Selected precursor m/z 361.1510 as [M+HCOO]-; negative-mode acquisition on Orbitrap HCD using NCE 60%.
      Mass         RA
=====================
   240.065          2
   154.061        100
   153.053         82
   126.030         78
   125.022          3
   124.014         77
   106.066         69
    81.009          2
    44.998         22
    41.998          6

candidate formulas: C12H24F3N2O2P (+0.2 ppm), C11H21ClN8O (+0.4 ppm), C16H20N4O3 (-2.4 ppm), C13H26F2O4S (+2.6 ppm), C15H28Cl2F2 (-2.6 ppm); 19 CHNOPSFCl formulas within 5 ppm
formula: C16H20N4O3
smiles: CCOc1ncc(NC(=O)Nc2ccccc2C)c(OCC)n1
